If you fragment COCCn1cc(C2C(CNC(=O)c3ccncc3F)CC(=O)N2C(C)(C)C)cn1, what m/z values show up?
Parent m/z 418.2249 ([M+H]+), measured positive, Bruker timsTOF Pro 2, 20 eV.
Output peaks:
| m/z | rel. int. |
| ---: | ---: |
| 127.087 | 8 |
| 210.123 | 7 |
| 222.124 | 100 |
| 266.186 | 13 |
| 278.187 | 98 |
| 317.142 | 2 |
| 362.163 | 15 |
| 418.224 | 34 |
Collision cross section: 206.3
